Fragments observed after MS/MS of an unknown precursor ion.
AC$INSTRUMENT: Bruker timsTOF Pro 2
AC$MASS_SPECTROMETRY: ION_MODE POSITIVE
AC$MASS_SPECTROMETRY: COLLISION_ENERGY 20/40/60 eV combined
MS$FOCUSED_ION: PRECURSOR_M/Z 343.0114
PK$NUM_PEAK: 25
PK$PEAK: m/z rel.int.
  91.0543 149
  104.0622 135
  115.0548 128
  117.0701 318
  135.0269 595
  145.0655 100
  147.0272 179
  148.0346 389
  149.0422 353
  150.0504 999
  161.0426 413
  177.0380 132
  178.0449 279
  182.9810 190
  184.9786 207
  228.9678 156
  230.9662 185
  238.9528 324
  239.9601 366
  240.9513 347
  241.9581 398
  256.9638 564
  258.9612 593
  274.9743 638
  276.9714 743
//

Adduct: [M+H]+
Neutral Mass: 342.0038
Precursor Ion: C13H16BrN2O2S+
Fragments: 274.9743 C10H12BrO2S+; 256.9638 C10H10BrOS+; 150.0504 C9H10S+
Diagnostic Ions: 91.0543 = benzyl/tropylium
Formula: C13H15BrN2O2S
Rdbe: 7
Groups: benzene ring; pyrazole; aryl bromide
Smiles: Cc1cc(S(=O)(=O)n2cccn2)c(C(C)C)cc1Br
Name: 1-[4-bromo-5-methyl-2-(propan-2-yl)benzenesulfonyl]-1H-pyrazole
